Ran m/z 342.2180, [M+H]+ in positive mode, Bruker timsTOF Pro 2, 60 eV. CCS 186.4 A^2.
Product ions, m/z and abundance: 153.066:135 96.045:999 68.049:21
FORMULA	C20H27N3O2
FRAGMENTS	153.066 C7H9N2O2+
GROUPS	tertiary amine, benzene ring, piperidine, pyrimidine
SMILES	Cn1cc(CN2CCC(C)(C)C(c3ccccc3)C2)c(=O)n(C)c1=O
